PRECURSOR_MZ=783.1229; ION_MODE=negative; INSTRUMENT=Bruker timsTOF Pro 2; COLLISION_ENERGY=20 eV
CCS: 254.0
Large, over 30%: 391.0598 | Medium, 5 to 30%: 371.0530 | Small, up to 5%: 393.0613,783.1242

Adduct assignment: [2M-H]-
Composition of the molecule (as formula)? C15H15F3N2O5S
